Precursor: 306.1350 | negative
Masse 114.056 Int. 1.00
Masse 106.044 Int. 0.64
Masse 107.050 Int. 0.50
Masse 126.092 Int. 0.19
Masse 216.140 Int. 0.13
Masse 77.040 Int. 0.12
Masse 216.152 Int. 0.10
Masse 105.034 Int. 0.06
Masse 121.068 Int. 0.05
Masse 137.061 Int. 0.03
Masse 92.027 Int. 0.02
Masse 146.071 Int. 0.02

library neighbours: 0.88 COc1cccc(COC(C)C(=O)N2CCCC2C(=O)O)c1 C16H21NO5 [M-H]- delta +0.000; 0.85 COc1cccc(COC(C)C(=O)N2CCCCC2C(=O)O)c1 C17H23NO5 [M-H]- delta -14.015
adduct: [M+HCOO]-
candidate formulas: C15H19NO3 (+1.2 ppm), C8H19N7OS (-1.5 ppm), C13H21F2NS (+2.0 ppm), C12H20FNO4 (-3.2 ppm), C8H16FN7O2 (+7.1 ppm); 9 CHNOPSFCl formulas within 10 ppm
formula: C15H19NO3
fragments: 216.140 C14H18NO-; 114.056 C5H8NO2-; 77.040 C6H5-
smiles: Cc1ccc(C(=O)N2CCC(C)(C(=O)O)C2)cc1C
name: 1-(3,4-dimethylbenzoyl)-3-methylpyrrolidine-3-carboxylic acid
instrument: Bruker timsTOF Pro 2
collision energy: 40 eV
ccs: 171.0
